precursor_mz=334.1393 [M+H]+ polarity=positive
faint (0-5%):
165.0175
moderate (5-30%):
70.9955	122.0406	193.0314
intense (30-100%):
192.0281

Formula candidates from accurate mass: C12H15F4N7 (-1.4 ppm), C17H20FN3OS (+2.7 ppm), C9H24N3O8P (+5.8 ppm); 54 CHNOPSFCl formulas within 10 ppm
Which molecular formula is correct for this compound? C17H20FN3OS
Report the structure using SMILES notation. c1sc(-c2ccccc2F)nc1CN1CCCN(C(C)=O)CC1
Which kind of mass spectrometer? Bruker timsTOF Pro 2
CE: 40 eV
CCS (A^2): 170.9
